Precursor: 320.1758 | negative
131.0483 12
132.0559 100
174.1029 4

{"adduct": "[M-H]-", "formula": "C20H23N3O", "fragments": "174.1029 C10H12N3-, 132.0559 C7H6N3-, 131.0483 C7H5N3-", "groups": "phenol, benzene ring, imidazole", "smiles": "C=CCc1cccc(CNc2nc3ccccc3n2CCC)c1O", "instrument": "Orbitrap ID-X", "collision_energy": "NCE 60"}
